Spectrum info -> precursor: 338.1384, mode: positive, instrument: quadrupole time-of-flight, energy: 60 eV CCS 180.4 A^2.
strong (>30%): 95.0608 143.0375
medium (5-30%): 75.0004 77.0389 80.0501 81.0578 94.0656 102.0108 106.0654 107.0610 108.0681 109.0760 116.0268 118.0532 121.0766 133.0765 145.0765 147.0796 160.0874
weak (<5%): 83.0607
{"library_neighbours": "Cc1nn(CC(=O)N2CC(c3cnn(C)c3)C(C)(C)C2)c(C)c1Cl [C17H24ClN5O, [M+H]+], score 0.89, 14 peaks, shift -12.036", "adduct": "[M+H]+", "formula": "C15H20ClN5O2", "fragments": "143.0375 C6H8ClN2+; 95.0608 C5H7N2+; 80.0501 C5H6N+", "rdbe": "8", "smiles": "Cc1nn(CC(=O)NC2CCOC2c2ccnn2C)c(C)c1Cl"}
